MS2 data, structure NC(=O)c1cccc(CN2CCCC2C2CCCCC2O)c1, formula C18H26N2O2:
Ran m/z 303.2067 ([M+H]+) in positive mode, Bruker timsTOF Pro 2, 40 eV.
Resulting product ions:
79.0554 2 C6H7+
106.0661 7 C7H8N+
134.0607 100 C8H8NO+
150.1284 3 C10H16N+
203.1188 21 C12H15N2O+
285.1972 9 C18H25N2O+
